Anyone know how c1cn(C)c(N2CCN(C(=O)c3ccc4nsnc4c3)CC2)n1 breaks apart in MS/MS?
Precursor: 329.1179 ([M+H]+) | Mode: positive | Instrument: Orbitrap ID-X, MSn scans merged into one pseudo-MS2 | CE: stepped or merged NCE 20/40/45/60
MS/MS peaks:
strong (>30%): 103.0290 [C6H3N2+] 135.0010 [C6H3N2S+] 162.9960 [C7H3N2OS+] 329.1179 [C15H17N6OS+]
medium (5-30%): 64.0181 [C4H2N+] 76.0181 107.9901 153.0116
weak (<5%): 83.9901 85.9694 124.0868 [C6H10N3+] 165.1134 [C8H13N4+] 206.0383 [C9H8N3OS+] 311.1074 [C15H15N6S+]
